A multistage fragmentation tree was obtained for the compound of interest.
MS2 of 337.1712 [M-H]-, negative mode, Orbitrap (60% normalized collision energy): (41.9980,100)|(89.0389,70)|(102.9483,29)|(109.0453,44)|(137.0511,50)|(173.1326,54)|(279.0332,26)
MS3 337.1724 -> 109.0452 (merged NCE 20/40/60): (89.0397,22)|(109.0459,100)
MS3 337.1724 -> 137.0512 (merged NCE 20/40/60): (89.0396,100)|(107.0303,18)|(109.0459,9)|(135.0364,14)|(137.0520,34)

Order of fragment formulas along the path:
C21H22FN2O- -(C14H16O)-> C7H6FN2-
- Provide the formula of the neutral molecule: C21H23FN2O
- Enter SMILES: CC(C)(C)c1ccc(C2CC2C(=O)NN=Cc2cccc(F)c2)cc1
